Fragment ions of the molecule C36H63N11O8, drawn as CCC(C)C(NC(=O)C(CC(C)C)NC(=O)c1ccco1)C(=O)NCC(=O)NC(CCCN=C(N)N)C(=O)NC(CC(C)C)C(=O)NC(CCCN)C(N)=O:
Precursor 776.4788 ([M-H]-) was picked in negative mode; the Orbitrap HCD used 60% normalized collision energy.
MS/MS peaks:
strong (>30%): 130.0983 [C5H12N3O-] 155.0825 [C7H11N2O2-] 165.0907 [C8H11N3O-] 208.1450 [C11H18N3O-] 225.1711 [C11H21N4O-] 243.1823 [C11H23N4O2-] 339.2507 [C16H31N6O2-]
medium (5-30%): 187.1201 [C7H15N4O2-]
